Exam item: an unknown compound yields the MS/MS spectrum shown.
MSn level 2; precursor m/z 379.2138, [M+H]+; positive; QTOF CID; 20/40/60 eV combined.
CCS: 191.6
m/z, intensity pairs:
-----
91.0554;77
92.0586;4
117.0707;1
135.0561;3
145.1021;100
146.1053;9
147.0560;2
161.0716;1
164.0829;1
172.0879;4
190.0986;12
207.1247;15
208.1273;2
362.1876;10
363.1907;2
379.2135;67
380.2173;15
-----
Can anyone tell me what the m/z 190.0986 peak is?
C10H12N3O+
Losses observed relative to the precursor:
H3N (ammonia) to 362.1876
Which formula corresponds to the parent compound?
C22H26N4O2
What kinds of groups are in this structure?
amide; aniline nitrogen; benzene ring; pyridine; piperazine
Translate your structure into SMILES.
NC(=O)c1cccnc1N1CCN(C(=O)C2(c3ccccc3)CCCC2)CC1
Identity:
2-[4-(1-phenylcyclopentanecarbonyl)piperazin-1-yl]pyridine-3-carboxamide
